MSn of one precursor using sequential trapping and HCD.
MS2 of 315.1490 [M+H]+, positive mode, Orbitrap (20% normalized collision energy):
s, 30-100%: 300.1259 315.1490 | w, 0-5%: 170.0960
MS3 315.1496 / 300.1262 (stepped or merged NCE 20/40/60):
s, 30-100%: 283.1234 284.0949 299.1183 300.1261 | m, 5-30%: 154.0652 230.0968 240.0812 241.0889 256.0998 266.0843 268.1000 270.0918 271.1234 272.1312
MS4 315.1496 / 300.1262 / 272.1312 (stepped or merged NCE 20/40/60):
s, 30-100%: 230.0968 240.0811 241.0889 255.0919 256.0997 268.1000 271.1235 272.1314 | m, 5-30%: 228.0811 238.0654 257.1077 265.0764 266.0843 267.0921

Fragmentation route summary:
C21H19N2O+, minus CH3 gives C20H16N2O+, minus CO gives C19H16N2+
Question: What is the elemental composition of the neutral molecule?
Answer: C21H18N2O
Question: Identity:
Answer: MAZ51
Question: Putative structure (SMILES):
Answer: CN(C)c1ccc(C=C2C(=O)Nc3ccccc32)c2ccccc12
